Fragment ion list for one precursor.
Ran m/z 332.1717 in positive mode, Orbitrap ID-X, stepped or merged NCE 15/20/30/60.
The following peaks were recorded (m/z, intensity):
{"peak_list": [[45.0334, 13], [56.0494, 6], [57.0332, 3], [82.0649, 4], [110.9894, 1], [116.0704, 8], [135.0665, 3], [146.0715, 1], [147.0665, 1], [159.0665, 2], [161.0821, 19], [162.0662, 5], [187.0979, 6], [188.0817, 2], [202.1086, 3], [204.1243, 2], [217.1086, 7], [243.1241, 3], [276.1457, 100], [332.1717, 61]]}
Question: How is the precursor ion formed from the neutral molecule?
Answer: [M+H]+
Question: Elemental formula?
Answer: C16H21N5O3
Question: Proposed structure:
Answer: CCc1nc(-c2ccc(N3CCN(C(=O)COC)CC3)nc2)no1
